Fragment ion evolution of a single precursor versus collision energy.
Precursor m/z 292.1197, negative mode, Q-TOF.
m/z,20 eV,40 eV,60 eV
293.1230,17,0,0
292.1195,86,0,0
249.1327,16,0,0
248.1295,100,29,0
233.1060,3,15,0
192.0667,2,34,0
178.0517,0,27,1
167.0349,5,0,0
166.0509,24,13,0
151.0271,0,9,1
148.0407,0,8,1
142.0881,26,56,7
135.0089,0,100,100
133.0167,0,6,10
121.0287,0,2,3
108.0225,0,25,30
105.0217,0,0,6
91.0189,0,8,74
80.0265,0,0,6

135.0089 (C7H3O3-) becomes the base peak at high energy, while 248.1295 (C14H18NO3-) holds that role at low energy.
Adduct: [M-H]-
Fragments: 248.1295 C14H18NO3-, 233.1060 C13H15NO3-, 192.0667 C10H10NO3-, 178.0517 C9H8NO3-, 166.0509 C8H8NO3-, 142.0881 C7H12NO2-, 135.0089 C7H3O3-, 108.0225 C6H4O2-
Formula: C15H19NO5
Smiles: C1(C(=O)O)CCC(C)N(C(=O)c2ccc(OC)cc2O)C1
